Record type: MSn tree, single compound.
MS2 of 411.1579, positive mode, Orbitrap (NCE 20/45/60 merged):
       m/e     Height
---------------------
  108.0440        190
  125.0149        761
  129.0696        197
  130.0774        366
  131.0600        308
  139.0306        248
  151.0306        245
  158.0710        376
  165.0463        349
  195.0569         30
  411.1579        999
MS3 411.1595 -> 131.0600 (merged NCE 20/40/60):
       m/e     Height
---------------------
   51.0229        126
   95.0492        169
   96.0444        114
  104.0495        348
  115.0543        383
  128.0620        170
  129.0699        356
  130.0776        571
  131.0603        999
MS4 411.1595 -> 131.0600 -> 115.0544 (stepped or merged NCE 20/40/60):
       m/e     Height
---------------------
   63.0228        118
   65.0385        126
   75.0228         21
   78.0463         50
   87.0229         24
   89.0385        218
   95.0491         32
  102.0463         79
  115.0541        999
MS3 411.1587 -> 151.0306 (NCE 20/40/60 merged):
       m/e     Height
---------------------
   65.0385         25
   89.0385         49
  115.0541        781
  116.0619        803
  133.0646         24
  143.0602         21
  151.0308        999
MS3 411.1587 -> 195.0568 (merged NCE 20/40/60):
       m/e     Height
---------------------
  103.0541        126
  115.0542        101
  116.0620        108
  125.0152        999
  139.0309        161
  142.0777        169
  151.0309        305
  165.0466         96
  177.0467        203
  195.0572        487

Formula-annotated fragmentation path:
C22H24ClN4O2+ -(C13H16N4O2)-> C9H8Cl+
C22H24ClN4O2+ -(C11H12N4O)-> C11H12ClO+
Adduct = [M+H]+
Formula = C22H23ClN4O2
Smiles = Cc1nccn1-c1ncccc1CNC(=O)C1(c2ccccc2Cl)CCOCC1
